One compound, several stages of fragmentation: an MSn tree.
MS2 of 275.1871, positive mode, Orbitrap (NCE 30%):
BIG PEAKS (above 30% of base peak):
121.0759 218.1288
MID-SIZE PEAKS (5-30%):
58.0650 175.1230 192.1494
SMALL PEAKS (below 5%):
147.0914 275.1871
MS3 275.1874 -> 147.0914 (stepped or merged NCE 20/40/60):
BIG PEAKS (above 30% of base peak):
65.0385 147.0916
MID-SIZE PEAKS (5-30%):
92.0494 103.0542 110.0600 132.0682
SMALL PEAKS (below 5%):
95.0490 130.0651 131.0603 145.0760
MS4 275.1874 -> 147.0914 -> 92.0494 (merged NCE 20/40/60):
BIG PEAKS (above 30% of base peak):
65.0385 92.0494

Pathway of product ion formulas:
C15H23N4O+ -(C6H12N2O)-> C9H11N2+ -(C3H5N)-> C6H6N+
{"adduct": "[M+H]+", "formula": "C15H22N4O", "smiles": "Cc1cccc(N2CCC(NC(=O)NC3CC3)CC2)n1"}
